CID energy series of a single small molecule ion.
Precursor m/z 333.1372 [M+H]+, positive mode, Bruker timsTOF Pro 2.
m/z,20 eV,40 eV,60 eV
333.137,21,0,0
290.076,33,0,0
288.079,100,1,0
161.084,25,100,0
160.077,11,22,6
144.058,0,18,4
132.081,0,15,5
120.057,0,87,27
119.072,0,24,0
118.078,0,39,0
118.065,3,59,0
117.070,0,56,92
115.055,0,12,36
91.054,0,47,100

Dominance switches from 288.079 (C16H15ClNO2+) to 91.054 (C7H7+) across the collision energy range.
Formula	C18H21ClN2O2
Smiles	CN(C)Cc1ccc(CNC(=O)COc2ccccc2Cl)cc1
